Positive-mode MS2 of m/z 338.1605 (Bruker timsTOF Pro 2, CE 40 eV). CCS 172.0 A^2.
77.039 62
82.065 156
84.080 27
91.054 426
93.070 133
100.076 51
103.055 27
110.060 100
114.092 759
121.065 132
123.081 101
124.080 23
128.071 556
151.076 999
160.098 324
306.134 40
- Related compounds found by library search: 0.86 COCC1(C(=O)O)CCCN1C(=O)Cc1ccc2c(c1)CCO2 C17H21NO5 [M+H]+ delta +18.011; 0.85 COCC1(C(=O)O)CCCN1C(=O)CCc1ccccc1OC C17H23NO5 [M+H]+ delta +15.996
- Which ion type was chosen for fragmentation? [M+H]+
- Formula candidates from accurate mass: C13H19F4N5O (+1.9 ppm), C17H23NO6 (+2.0 ppm), C15H22F3NO4 (+9.3 ppm); 37 CHNOPSFCl formulas within 10 ppm
- Elemental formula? C17H23NO6
- Calculated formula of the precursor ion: C17H24NO6+
- Peak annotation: 151.076 C9H11O2+; 128.071 C6H10NO2+; 114.092 C6H12NO+
- How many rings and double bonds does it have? 7
- Structure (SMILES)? COCC1(C(=O)O)CCCN1C(=O)Cc1c(OC)cccc1OC
